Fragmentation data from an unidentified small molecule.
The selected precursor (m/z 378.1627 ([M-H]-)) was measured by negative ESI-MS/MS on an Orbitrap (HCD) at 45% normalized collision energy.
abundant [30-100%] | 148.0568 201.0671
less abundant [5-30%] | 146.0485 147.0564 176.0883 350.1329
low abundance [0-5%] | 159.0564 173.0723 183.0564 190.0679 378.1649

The [M-H]- assignment implies a neutral mass of 378.1627 + 1.0073 = 379.1700 Da.
5 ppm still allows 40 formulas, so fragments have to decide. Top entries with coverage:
C22H22FN3O2 +1.0 ppm, 100%
C19H23F2N3O3 -2.0 ppm, 100%
C12H23F2N9OS -3.8 ppm, 100%
Equal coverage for C22H22FN3O2 and C19H23F2N3O3 in the MS/MS; the formula we report is C22H22FN3O2 (+1.0 ppm, RDBE 13).
Here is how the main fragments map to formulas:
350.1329 C20H17FN3O2-, loss of ethylene (C2H4)
201.0671 C11H9N2O2-, loss of C11H12FN
183.0564 C11H7N2O-, loss of C11H14FNO
176.0883 C11H11FN-, loss of C11H10N2O2
148.0568 C9H7FN-, loss of C13H14N2O2
147.0564 C8H7N2O-, loss of C14H14FNO
146.0485 C8H6N2O-, loss of C14H15FNO
Each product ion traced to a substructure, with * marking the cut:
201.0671 *C(=O)CCCc1ccc2[nH]c(=O)[nH]c2c1
176.0883 *N1CC2(CCC2)c2c(F)cccc21
147.0564 *Cc1ccc2[nH]c(=O)[nH]c2c1
146.0485 *Cc1ccc2[nH]c(=O)[nH]c2c1
Final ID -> O=C(CCCc1ccc2[nH]c(=O)[nH]c2c1)N1CC2(CCC2)c2c(F)cccc21 | C22H22FN3O2
